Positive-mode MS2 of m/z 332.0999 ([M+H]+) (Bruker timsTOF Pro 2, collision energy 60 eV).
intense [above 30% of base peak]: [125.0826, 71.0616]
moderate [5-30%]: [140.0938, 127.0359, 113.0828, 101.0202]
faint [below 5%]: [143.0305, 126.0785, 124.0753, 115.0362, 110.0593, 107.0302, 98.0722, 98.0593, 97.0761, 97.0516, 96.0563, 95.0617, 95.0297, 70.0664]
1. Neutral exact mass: 331.0915
2. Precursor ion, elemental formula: C12H16F2N5O2S+
3. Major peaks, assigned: 127.0359 C7H5F2+, 125.0826 C5H9N4+, 113.0828 C4H9N4+
4. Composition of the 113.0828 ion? C4H9N4+
5. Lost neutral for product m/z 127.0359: C5H11N5O2S
6. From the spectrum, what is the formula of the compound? C12H15F2N5O2S
7. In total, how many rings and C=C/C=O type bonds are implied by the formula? 7
8. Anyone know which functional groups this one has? aniline nitrogen, sulfonamide, benzene ring, aryl fluoride
9. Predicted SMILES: Cc1cc(F)c(S(=O)(=O)NCc2nnc(N(C)C)[nH]2)c(F)c1
